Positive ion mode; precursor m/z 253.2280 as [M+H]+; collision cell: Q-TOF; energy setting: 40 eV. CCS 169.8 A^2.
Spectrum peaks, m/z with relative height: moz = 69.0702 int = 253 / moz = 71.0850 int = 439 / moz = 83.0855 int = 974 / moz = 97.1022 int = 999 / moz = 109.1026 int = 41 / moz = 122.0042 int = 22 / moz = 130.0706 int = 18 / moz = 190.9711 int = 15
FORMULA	C15H28N2O
GROUPS	urea
SMILES	C(C)C(C)(C)C1CCC(NC(=O)NC2CC2)CC1
